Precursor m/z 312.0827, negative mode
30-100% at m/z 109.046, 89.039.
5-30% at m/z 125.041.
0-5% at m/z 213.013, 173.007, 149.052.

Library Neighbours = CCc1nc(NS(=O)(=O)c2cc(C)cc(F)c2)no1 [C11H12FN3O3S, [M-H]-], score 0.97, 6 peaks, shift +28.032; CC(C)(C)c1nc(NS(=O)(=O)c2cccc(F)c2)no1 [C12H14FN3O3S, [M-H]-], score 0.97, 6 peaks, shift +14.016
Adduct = [M-H]-
Formula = C13H16FN3O3S
Precursor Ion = C13H15FN3O3S-
Fragments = 109.046 C7H6F-, 89.039 C7H5-
Smiles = Cc1ccc(S(=O)(=O)Nc2noc(C(C)(C)C)n2)cc1F
Instrument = Bruker timsTOF Pro 2
Collision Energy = 60 eV
Ccs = 172.8
